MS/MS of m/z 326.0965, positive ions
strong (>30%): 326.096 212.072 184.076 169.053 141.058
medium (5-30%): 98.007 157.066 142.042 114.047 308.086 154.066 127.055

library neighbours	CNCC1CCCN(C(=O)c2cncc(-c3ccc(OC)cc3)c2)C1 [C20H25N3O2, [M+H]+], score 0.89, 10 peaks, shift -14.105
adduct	[M+H]+
formula	C17H15N3O2S
neutral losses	H2O (water) to 308.086
rdbe	12
smiles	COc1ccc(-c2cncc(C(=O)NCc3cscn3)c2)cc1
instrument	Bruker timsTOF Pro 2
collision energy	stepped 20/40/60 eV
ccs	184.8
